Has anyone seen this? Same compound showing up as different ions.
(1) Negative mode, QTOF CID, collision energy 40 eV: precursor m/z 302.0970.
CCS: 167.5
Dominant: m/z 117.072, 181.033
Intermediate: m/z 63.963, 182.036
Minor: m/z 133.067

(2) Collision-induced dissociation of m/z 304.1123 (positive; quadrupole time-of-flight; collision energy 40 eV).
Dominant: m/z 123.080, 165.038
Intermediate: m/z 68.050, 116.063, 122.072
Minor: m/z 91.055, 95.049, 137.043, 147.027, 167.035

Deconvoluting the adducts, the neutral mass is 303.1043 from 302.0970 as [M-H]-, 303.1050 from 304.1123 as [M+H]+.
formula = C15H17N3O2S
fragments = from the [M-H]- precursor, 181.033 C9H9O2S-; 117.072 C9H9-; 63.963 O2S-
smiles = O=S(=O)(Cc1nc(C2CC2)n[nH]1)c1ccc2c(c1)CCC2
name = 3-cyclopropyl-5-[(2,3-dihydro-1H-indene-5-sulfonyl)methyl]-1H-1,2,4-triazole
